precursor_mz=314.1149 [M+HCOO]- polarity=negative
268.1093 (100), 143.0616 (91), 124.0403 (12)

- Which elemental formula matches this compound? C15H15N3O2
- Present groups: amide, benzene ring, pyridine
- Structure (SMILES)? O=C(CNC(=O)C1CC1)Nc1cccc2ncccc12
- Instrument: Orbitrap ID-X
- CE: merged NCE 20/30/60
